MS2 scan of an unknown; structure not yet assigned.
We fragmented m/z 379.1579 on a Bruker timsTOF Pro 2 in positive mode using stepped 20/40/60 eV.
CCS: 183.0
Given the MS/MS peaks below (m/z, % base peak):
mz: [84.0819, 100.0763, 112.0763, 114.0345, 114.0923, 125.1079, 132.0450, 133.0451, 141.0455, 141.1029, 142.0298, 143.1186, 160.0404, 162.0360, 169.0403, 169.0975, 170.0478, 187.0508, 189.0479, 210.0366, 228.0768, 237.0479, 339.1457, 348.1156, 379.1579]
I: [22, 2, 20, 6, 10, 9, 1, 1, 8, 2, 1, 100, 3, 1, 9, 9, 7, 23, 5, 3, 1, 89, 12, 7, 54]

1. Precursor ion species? [M+H]+
2. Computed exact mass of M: 378.1503
3. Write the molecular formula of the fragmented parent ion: C18H21F2N4O3+
4. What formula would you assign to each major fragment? 339.1457 C18H19N4O3+, 237.0479 C11H7F2N2O2+, 169.0975 C8H13N2O2+, 143.1186 C7H15N2O+, 125.1079 C7H13N2+, 114.0923 C6H12NO+, 112.0763 C6H10NO+, 84.0819 C5H10N+
5. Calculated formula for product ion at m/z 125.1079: C7H13N2+
6. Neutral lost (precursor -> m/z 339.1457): F2H2
7. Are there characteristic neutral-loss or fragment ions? 84.0819 = tetrahydropyridinium (piperidine type)
8. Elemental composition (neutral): C18H20F2N4O3
9. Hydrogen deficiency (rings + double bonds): 10
10. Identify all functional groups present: amide, benzene ring, piperidine, pyrazole
11. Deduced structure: CNC(=O)C1CCCN(C(=O)c2c[nH]nc2-c2cccc(OC(F)F)c2)C1
